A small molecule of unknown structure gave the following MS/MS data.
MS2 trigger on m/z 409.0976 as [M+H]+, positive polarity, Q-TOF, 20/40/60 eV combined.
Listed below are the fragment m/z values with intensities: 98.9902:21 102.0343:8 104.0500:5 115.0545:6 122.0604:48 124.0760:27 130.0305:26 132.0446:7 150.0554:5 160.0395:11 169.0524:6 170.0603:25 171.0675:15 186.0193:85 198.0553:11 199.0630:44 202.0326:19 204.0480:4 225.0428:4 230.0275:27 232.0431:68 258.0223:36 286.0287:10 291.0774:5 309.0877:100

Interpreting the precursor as [M+H]+ gives M = 409.0976 - 1.0073, i.e. 408.0903 Da.
Accurate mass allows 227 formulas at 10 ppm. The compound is C20H16N4O4S (+2.7 ppm, 15 rings plus double bonds).
Product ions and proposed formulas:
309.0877 C17H13N2O4+, loss of C3H4N2S
186.0193 C10H4NO3+, loss of C10H13N3OS
160.0395 C9H6NO2+, loss of C11H11N3O2S
124.0760 C7H10NO+, loss of C13H7N3O3S
122.0604 C7H8NO+, loss of C13H9N3O3S
Best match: COc1ccc(NC(=O)c2oc3ccccc3c2NC(=O)c2snnc2C)cc1 [C20H16N4O4S]
